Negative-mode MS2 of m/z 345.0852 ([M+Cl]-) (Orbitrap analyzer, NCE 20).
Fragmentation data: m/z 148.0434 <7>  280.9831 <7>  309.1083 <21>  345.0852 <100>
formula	C12H20F2N2O3S
smiles	O=C(NC1CCC(F)(F)CC1)N1CCCS(=O)(=O)CC1
